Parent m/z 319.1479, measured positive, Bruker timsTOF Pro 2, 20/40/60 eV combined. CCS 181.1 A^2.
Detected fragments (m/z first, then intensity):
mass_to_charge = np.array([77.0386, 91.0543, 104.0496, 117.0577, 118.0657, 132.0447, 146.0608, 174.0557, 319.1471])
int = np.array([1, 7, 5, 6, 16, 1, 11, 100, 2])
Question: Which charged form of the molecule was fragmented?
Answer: [M+H]+
Question: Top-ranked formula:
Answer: C17H22N2O2S
Question: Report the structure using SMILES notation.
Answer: CC(C)C1CN(C(=O)c2ccc3c(c2)CCC(=O)N3)CCS1
Question: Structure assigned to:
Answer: 6-[2-(propan-2-yl)thiomorpholine-4-carbonyl]-1,2,3,4-tetrahydroquinolin-2-one
